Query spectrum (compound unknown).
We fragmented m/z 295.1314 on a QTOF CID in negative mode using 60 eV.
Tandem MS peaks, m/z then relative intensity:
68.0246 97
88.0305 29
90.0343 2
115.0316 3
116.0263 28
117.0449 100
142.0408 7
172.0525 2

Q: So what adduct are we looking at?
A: [M-H]-
Q: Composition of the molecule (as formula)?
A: C15H16N6O
Q: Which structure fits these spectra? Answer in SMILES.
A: O=C(c1n[nH]c2ccccc12)N1CCCC1Cn1ccnn1
